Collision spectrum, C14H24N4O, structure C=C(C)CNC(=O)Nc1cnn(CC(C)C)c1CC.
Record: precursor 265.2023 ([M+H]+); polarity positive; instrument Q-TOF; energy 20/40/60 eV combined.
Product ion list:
High (over 30%): 194.129 [C10H16N3O+],265.203 [C14H25N4O+],138.067 [C6H8N3O+] | Mid (5 to 30%): 110.036,72.081 [C4H10N+],209.140 [C10H17N4O+],95.061 [C5H7N2+] | Low (up to 5%): 82.040
